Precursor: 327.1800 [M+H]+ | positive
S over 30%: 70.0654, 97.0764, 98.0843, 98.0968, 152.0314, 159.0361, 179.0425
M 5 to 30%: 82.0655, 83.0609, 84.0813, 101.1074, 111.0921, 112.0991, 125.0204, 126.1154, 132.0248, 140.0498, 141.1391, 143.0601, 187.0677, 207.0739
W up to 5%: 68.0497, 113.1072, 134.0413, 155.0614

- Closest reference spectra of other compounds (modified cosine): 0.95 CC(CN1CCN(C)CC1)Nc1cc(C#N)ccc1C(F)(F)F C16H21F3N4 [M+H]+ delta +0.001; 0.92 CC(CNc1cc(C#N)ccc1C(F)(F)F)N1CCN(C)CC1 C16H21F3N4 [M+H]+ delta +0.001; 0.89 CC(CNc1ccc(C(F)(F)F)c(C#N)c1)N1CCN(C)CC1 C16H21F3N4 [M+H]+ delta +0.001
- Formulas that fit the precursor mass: C16H21F3N4 (+2.7 ppm), C11H24F2N6OS (+8.2 ppm), C16H27N2O3P (-9.8 ppm); 31 CHNOPSFCl formulas within 10 ppm
- Best-fit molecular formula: C16H21F3N4
- Label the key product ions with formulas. 179.0425 C9H5F2N2+; 152.0314 C8H4F2N+; 125.0204 C7H3F2+; 111.0921 C6H11N2+; 98.0968 C6H12N+; 98.0843 C5H10N2+; 97.0764 C5H9N2+; 70.0654 C4H8N+
- Putative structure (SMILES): CC(CN1CCN(C)CC1)Nc1ccc(C(F)(F)F)c(C#N)c1
- Instrument: Bruker timsTOF Pro 2
- Which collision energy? 60 eV
- Collision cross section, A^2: 173.5
